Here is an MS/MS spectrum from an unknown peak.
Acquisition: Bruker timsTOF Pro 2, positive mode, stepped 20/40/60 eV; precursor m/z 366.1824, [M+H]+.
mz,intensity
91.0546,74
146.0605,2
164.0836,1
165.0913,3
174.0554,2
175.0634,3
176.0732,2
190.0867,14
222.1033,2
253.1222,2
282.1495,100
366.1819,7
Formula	C21H23N3O3
Groups	methoxy; tertiary amine; benzene ring
Smiles	c1(OC)cc2c(cc1OC)CCN(Cc1nnc(C)o1)C2c1ccccc1
